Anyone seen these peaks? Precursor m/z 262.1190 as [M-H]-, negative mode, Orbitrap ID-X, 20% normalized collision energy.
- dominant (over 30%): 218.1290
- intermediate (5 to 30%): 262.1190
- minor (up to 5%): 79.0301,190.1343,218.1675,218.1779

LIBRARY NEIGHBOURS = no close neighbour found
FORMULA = C13H17N3O3
GROUPS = carboxylic acid; amide
SMILES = O=C(NC(C(=O)O)C1CCCCC1)c1cnccn1
